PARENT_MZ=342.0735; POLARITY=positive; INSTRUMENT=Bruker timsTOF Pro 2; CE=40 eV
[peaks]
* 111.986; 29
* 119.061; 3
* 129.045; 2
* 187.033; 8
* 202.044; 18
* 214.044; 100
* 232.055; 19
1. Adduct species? [M+H]+
2. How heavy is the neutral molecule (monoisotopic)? 341.0657
3. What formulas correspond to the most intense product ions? 232.055 C11H10N3OS+, 214.044 C11H8N3S+, 202.044 C10H8N3S+, 187.033 C10H7N2S+, 119.061 C7H7N2+, 111.986 C4H2NOS+
4. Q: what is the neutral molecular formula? C17H15N3OS2
5. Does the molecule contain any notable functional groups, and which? amide, aniline nitrogen, benzene ring, thiophene, thiazole
6. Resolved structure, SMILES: O=C(Nc1ccccc1N1CCc2sccc2C1)c1cscn1
